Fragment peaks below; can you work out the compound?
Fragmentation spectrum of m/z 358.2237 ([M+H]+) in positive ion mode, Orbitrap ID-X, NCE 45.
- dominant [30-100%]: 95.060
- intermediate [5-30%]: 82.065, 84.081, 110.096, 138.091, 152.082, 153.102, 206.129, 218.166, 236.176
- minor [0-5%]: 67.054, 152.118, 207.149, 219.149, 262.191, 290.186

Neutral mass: 357.2165. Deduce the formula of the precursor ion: C19H28N5O2+. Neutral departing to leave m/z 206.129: C8H12N2O. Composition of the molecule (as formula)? C19H27N5O2. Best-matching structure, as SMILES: CC(C(=O)N1CCC(COc2ccc(C(C)(C)C)nn2)C1)n1cccn1.
